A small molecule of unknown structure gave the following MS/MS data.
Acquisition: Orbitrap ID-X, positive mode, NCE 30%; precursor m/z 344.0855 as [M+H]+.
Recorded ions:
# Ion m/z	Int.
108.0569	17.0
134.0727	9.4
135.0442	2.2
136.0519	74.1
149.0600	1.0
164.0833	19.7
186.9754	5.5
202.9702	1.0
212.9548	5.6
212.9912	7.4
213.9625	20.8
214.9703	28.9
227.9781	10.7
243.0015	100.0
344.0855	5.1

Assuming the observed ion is [M+H]+, M is 344.0855 - 1.0073 = 343.0782 Da.
Allowing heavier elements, C15H22BrNO3 fits at -0.2 ppm (RDBE 5).
Consistent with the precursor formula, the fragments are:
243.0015 C10H12BrO2+, loss of C5H11NO
227.9781 C9H9BrO2+, loss of C6H14NO
214.9703 C8H8BrO2+, loss of C7H15NO
213.9625 C8H7BrO2+, loss of C7H16NO
212.9912 C9H10BrO+, loss of C6H13NO2
164.0833 C10H12O2+, loss of C5H11BrNO
134.0727 C9H10O+, loss of C6H13BrNO2
Pieces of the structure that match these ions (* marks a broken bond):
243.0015 *Cc1cc(Br)cc(OC)c1OCC
227.9781 *c1cc(Br)cc(OC)c1OCC
212.9912 *Cc1cc(Br)cc(*)c1OCC
164.0833 *Cc1cc(*)cc(OC)c1OCC
Structure: CCOc1c(CNCC2CCCO2)cc(Br)cc1OC (C15H22BrNO3).
